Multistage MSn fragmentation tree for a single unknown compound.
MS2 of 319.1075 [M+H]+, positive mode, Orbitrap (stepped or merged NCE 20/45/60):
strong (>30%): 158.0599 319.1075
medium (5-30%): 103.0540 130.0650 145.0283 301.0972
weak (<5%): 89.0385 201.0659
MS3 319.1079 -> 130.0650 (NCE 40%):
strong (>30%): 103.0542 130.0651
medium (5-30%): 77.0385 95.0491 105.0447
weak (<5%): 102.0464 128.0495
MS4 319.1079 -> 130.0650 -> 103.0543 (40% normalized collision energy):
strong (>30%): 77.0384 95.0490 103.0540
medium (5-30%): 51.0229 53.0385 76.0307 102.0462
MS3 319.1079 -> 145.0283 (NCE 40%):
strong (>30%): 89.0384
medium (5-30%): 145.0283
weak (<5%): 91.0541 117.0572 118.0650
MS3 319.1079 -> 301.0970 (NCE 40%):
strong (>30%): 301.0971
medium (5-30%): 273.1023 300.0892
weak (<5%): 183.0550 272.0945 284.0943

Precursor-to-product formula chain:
C19H15N2O3+ -(C10H7NO3)-> C9H8N+ -(CHN)-> C8H7+
C19H15N2O3+ -(C10H10N2O)-> C9H5O2+
C19H15N2O3+ -(H2O)-> C19H13N2O2+
Formula	C19H14N2O3
Smiles	c1ccc2oc(C(=O)NCc3cncc(-c4ccoc4)c3)cc2c1
